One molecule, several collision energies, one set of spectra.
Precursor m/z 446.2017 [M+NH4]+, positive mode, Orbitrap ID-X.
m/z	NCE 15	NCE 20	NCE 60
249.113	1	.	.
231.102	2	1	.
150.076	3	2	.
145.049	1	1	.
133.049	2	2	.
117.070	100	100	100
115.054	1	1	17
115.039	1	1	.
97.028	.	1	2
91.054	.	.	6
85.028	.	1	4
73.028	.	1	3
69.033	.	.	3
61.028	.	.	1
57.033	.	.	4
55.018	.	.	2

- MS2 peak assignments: 117.070 C9H9+; 115.054 C9H7+
- So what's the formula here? C20H28O10
- Class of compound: Lipids and lipid-like molecules > Fatty Acyls > Fatty acyl glycosides
- What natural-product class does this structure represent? Shikimates and Phenylpropanoids > Phenylpropanoids (C6-C3)
- Name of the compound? Rosarin
- Give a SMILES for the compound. OCC1OC(OCC2OC(OCC=Cc3ccccc3)C(O)C(O)C2O)C(O)C1O
